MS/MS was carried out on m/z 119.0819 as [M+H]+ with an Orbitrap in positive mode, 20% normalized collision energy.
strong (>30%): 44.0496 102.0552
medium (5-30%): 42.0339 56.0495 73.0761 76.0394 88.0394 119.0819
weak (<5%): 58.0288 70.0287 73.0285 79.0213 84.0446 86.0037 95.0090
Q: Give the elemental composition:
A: C4H10N2O2
Q: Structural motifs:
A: carboxylic acid; primary amine; secondary amine
Q: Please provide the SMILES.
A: CNCC(N)C(=O)O
Q: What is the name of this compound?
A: alpha-Amino-beta-methylaminopropionic acid
